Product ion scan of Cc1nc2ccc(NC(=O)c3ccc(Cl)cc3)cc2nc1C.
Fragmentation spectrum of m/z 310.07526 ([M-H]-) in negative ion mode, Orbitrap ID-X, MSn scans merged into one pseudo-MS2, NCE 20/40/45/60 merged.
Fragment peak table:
LARGE (30-100%) | 310.07514 [C17H13ClN3O-], 198.06692 [C11H8N3O-]
MEDIUM (5-30%) | 41.99823 [CNO-], 111.00018 [C6H4Cl-]
SMALL (0-5%) | 173.07189, 172.08790 [C10H10N3-]
